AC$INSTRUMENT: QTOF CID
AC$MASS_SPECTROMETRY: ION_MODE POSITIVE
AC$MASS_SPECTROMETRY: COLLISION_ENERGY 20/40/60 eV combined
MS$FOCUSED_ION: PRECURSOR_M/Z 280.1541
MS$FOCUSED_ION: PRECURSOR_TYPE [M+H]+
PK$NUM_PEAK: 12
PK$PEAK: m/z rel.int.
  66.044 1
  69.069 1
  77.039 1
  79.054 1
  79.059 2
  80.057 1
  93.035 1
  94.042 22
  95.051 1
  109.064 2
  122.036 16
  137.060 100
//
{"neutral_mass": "279.1471", "formula": "C15H21NO4", "groups": "amide, phenol, methoxy, benzene ring", "name": "2-(cyclopentyloxy)-N-[(4-hydroxy-3-methoxyphenyl)methyl]acetamide", "smiles": "COc1cc(CNC(=O)COC2CCCC2)ccc1O"}
